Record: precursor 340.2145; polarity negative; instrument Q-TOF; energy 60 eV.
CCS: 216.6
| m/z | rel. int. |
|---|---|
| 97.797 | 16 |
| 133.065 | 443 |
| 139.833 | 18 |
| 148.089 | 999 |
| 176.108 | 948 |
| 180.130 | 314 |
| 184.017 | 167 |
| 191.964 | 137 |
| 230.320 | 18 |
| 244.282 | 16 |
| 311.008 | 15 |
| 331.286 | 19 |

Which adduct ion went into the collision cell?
[M-H]-
Uncharged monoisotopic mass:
341.2216
So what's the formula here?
C19H27N5O
Which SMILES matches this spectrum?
CCc1nc(C2CCN(CC(=O)Nc3ccc(C)cc3C)CC2)n[nH]1
